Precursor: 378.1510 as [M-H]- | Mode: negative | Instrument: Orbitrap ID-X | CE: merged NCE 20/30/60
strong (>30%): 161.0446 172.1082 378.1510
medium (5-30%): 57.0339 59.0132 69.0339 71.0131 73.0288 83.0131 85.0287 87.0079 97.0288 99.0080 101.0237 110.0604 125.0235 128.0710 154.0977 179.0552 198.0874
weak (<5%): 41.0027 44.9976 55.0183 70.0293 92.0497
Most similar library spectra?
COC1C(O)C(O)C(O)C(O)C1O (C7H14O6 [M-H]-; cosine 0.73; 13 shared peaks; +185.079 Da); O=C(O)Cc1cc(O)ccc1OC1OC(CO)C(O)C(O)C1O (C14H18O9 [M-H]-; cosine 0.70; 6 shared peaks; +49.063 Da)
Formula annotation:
C14H25N3O9
Structurally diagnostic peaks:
59.0132 = acetate or sugar cross-ring ion
Can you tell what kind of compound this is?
Carbohydrates and carbohydrate conjugates
Which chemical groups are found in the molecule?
carboxylic acid; alcohol; primary amine
Structural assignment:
CC1OC(OC2C(O)C(O)C(O)C(O)C2O)C(N)CC1N=C(N)C(=O)O
What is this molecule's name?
Kasuminl
Source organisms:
Streptomyces kasugaensis, Streptomyces celluloflavus
